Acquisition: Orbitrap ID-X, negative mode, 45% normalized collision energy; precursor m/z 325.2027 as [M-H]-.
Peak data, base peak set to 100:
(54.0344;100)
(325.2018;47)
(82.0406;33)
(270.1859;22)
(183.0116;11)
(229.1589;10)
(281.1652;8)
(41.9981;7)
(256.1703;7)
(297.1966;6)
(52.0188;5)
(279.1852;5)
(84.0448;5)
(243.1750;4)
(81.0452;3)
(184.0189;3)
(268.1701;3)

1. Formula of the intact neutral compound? C19H26N4O
2. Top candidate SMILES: Cn1nncc1CNC(=O)c1ccc2c(c1)C(C)(C)CCC2(C)C
